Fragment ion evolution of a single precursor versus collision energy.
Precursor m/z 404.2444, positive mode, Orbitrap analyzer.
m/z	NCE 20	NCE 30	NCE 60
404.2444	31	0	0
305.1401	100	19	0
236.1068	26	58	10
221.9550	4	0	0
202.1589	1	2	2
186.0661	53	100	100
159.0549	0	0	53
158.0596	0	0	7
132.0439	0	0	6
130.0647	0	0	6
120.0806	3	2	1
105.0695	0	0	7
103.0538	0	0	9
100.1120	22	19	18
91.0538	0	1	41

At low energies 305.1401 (C18H17N4O+) dominates the spectrum; 186.0661 (C10H8N3O+) does so at high energies.
adduct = [M+H]+
fragments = 305.1401 C18H17N4O+; 236.1068 C16H14NO+; 186.0661 C10H8N3O+; 159.0549 C9H7N2O+; 100.1120 C6H14N+; 91.0538 C7H7+
formula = C24H29N5O
smiles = CC1CCN(C(CNC(=O)c2ccccc2Cn2cncn2)c2ccccc2)CC1
